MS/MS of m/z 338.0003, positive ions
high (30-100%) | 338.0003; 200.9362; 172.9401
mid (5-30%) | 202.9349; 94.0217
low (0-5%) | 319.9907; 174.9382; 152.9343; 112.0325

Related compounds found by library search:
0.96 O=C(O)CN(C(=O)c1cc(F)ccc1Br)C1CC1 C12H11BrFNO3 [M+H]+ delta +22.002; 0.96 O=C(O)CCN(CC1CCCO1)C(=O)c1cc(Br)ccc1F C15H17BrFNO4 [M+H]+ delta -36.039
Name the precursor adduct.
[M+H]+
Best-fit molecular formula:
C12H11BrF3NO2
Formula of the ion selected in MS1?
C12H12BrF3NO2+
Functional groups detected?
amide; alcohol; benzene ring; pyrrolidine; aryl fluoride; aryl bromide
Please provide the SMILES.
O=C(c1cc(F)ccc1Br)N1CCC(O)(C(F)F)C1
Which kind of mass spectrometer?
Bruker timsTOF Pro 2
Collision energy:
stepped 20/40/60 eV
CCS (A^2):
158.8
